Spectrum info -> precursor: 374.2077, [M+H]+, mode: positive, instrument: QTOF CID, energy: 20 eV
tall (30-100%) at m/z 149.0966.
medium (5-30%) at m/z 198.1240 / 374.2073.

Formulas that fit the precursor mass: C20H27N3O4 (+0.7 ppm), C18H32NO5P (-3.7 ppm), C20H27F4NO (-6.6 ppm); 52 CHNOPSFCl formulas within 10 ppm
Give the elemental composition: C20H27N3O4
Assign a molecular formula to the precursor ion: C20H28N3O4+
Connectivity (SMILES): COc1ccc(C(C)(C)C(=O)N2CCOC(c3noc(C(C)C)n3)C2)cc1
